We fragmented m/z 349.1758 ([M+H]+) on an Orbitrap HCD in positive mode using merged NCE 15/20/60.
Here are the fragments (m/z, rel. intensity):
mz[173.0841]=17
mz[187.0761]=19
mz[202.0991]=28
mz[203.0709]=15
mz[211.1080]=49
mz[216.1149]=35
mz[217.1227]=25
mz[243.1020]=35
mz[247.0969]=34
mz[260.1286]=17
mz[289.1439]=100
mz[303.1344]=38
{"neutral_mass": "348.1685", "formula": "C18H24N2O5", "rdbe": "8", "smiles": "CCCC1=C(C(=O)OCC)C(c2cccc(OC)c2OC)NC(=O)N1", "name": "ethyl 4-(2,3-dimethoxyphenyl)-2-oxo-6-propyl-1,2,3,4-tetrahydropyrimidine-5-carboxylate"}
